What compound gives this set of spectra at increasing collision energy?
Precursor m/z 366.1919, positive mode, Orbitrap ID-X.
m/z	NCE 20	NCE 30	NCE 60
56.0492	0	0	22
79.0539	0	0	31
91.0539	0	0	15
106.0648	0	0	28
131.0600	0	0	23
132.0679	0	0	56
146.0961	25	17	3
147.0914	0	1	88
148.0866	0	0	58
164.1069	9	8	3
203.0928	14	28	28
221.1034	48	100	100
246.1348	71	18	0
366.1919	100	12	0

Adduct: [M+H]+
Formula: C20H23N5O2
Smiles: Cc1nn(C)c(C)c1-c1cc(C(=O)N2CCOC(c3ccccc3)C2)[nH]n1
